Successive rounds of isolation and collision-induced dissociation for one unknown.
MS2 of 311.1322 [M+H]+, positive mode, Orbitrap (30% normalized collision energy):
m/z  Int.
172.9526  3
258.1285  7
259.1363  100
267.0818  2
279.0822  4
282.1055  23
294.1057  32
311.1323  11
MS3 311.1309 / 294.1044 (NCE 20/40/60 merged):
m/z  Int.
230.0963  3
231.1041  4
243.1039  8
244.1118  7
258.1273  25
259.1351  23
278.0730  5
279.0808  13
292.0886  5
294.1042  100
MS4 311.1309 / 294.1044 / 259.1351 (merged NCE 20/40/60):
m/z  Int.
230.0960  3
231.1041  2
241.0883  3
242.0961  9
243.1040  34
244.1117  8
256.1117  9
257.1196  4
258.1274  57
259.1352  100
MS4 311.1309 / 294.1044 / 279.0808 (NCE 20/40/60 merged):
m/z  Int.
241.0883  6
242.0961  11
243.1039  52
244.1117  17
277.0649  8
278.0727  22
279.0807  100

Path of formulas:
C19H20ClN2+, minus H3N gives C19H17ClN+, minus Cl gives C19H17N+
C19H20ClN2+, minus H3N gives C19H17ClN+, minus CH3 gives C18H14ClN+
- Assigned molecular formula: C19H19ClN2
- Proposed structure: c12cccnc1C(=C1CCNCC1)c1ccc(Cl)cc1CC2
- Assigned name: Desloratadine
